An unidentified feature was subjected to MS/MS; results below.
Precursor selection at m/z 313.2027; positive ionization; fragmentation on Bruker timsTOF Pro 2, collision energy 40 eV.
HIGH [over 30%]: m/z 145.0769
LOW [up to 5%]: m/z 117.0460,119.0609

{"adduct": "[M+H]+", "neutral_mass": "312.1950", "precursor_ion": "C18H25N4O+", "fragments": "145.0769 C9H9N2+; 119.0609 C7H7N2+", "formula": "C18H24N4O", "rdbe": "9", "groups": "amide, tertiary amine, pyridine, piperidine, imidazole", "smiles": "C1(NC(=O)C2CCN(Cc3cn4c(C)cccc4n3)CC2)CC1"}
